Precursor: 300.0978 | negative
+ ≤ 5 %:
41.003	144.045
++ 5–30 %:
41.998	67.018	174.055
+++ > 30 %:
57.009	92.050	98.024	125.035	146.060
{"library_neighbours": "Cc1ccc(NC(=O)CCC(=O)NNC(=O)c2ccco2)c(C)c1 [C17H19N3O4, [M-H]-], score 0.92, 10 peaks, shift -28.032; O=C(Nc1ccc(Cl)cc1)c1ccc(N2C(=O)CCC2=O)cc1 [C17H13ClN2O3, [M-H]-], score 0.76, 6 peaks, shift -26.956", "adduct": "[M-H]-", "neutral_mass": "301.1063", "formula": "C15H15N3O4", "precursor_ion": "C15H14N3O4-", "smiles": "O=C(CCC(=O)Nc1ccccc1)NNC(=O)c1ccco1", "instrument": "Orbitrap ID-X", "collision_energy": "60% (normalized)"}
